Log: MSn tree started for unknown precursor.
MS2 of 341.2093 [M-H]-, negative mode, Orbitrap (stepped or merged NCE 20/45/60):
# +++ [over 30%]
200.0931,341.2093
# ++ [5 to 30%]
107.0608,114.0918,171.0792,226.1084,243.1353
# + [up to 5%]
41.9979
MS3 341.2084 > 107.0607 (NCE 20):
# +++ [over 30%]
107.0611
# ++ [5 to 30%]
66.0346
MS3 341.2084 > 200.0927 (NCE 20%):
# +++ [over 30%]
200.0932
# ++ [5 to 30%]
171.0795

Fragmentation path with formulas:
C18H25N6O- -(C12H18N4O)-> C6H7N2-
C18H25N6O- -(C8H15NO)-> C10H10N5-
1. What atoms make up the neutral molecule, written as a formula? C18H26N6O
2. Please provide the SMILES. CCC(CC)C(=O)NCCNc1ccc(Nc2cccc(C)n2)nn1
